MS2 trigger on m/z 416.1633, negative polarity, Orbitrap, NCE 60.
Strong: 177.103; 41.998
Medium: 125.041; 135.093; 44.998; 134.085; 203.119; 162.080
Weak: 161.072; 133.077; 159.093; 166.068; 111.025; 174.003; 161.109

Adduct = [M+HCOO]-
Formula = C20H22FN3O3
Fragments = 177.103 C10H13N2O-, 125.041 C7H6FO-, 41.998 CNO-
Smiles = Cc1cc(NC(=O)NC2COc3ccc(F)cc3C2)cc(C)c1NC(C)=O
